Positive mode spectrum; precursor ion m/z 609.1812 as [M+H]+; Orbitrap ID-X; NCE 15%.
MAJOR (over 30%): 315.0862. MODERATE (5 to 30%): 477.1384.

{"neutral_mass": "608.1741", "precursor_ion": "C28H33O15+", "fragments": "477.1384 C23H25O11+; 315.0862 C17H15O6+", "neutral_losses": "C5H8O4 (an anhydropentose) to 477.1384", "formula": "C28H32O15", "rdbe": "13", "class": "Isoflavonoids", "np_class": "Shikimates and Phenylpropanoids > Isoflavonoids", "groups": "phenol; alcohol; methoxy; glycoside; benzene ring", "name": "Kakkalide", "smiles": "COc1ccc(-c2coc3cc(OC4OC(COC5OCC(O)C(O)C5O)C(O)C(O)C4O)c(OC)c(O)c3c2=O)cc1", "main_genus": "Pueraria"}
